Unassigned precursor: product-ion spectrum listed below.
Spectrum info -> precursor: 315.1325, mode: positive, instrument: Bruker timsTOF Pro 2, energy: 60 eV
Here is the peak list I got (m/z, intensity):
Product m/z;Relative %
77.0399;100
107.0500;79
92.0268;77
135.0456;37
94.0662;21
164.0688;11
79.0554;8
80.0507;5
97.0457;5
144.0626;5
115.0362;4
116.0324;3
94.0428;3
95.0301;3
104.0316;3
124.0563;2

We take [M+H]+, so the intact neutral weighs 315.1325 - 1.0073 = 314.1252 Da.
Of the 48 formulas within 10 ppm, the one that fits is C15H17F3N2O2 (+3.2 ppm, RDBE 7).
Reading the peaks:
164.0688 C7H9F3N+, loss of C8H9NO2
135.0456 C8H7O2+, loss of C7H11F3N2; methylenedioxybenzyl or methoxybenzoyl
Interpreted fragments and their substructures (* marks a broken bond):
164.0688 *CC12CNCC1(C(F)(F)F)C2
135.0456 *C(=O)c1cccc(OC)c1
Correct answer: COc1cccc(C(=O)NCC23CNCC2(C(F)(F)F)C3)c1 with formula C15H17F3N2O2
